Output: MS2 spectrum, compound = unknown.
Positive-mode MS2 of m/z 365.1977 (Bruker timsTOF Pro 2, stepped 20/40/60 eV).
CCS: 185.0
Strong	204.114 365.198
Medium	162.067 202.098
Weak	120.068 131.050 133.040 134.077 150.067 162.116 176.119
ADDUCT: [M+H]+
NEUTRAL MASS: 364.1899
PRECURSOR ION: C21H25N4O2+
FRAGMENTS: 204.114 C11H14N3O+, 202.098 C11H12N3O+, 162.067 C8H8N3O+
FORMULA: C21H24N4O2
RDBE: 12
GROUPS: aniline nitrogen, urea, benzene ring, pyridine, pyrrolidine, furan
SMILES: CN(Cc1cc2ccccc2o1)C(=O)NCc1ccnc(N2CCCC2)c1
NAME: 3-[(1-benzofuran-2-yl)methyl]-3-methyl-1-{[2-(pyrrolidin-1-yl)pyridin-4-yl]methyl}urea
